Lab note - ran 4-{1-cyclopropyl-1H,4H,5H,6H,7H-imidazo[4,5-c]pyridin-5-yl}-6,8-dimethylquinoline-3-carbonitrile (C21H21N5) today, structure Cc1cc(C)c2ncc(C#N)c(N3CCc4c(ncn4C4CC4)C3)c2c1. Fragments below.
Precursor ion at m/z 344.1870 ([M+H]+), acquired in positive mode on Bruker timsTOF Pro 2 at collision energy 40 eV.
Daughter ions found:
30-100% | 135.0924, 210.1031
5-30% | 81.0448, 91.0545, 94.0527, 95.0603, 108.0812, 120.0686, 147.0924, 185.1081, 195.0797, 288.1240, 302.1418, 327.1605, 344.1869
0-5% | 107.0609, 119.0615, 287.1273, 312.1377, 329.1629
